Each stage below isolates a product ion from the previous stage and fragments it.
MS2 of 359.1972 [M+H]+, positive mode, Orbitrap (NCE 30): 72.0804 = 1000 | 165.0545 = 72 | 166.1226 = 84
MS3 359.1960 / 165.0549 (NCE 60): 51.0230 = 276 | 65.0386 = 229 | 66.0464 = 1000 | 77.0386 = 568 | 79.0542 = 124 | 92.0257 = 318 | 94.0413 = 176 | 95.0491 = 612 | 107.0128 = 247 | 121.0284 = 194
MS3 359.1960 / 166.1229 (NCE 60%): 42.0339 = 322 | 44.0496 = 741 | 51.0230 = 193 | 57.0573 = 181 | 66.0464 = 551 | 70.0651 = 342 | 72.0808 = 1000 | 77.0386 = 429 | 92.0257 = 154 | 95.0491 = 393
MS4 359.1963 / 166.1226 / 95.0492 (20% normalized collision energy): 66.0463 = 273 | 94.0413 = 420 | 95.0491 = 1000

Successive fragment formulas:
C20H27N2O4+, minus C11H18N2O gives C9H9O3+
C20H27N2O4+, minus C10H11NO3 gives C10H16NO+, minus C4H9N gives C6H7O+
Formula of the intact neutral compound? C20H26N2O4
Assigned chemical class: Benzene and substituted derivatives / Benzoic acids and derivatives
Suggested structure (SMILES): COc1ccc(C(=O)NCc2ccc(OCCN(C)C)cc2)cc1OC
Which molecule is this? Itopride
